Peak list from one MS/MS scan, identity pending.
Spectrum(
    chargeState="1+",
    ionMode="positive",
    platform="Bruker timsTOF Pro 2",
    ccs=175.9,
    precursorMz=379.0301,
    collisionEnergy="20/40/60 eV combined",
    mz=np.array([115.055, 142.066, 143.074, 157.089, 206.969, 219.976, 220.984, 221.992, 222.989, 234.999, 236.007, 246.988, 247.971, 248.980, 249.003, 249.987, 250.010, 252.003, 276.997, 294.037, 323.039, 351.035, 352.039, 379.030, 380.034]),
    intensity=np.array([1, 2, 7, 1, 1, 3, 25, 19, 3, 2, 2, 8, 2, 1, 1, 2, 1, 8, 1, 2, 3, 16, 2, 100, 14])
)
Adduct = [M+H]+
Formula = C16H15BrN2O4
Smiles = OC(=O)C1CN(C(=O)c2cc(C)nc3ccc(Br)cc23)CCO1
Name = 4-(6-bromo-2-methylquinoline-4-carbonyl)morpholine-2-carboxylic acid
